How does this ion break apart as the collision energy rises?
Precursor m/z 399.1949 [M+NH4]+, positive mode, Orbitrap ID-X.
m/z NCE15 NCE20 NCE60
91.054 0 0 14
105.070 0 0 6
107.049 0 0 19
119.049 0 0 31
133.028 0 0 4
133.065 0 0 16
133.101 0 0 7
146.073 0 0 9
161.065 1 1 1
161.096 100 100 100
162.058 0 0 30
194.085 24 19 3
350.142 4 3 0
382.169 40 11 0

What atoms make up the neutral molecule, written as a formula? C19H27NO5S. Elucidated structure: C1CC(N(CCOC)C(=O)C2CC(C)(C)Oc3ccccc32)CS1(=O)=O. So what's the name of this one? N-(1,1-dioxo-1lambda6-thiolan-3-yl)-N-(2-methoxyethyl)-2,2-dimethyl-3,4-dihydro-2H-1-benzopyran-4-carboxamide.
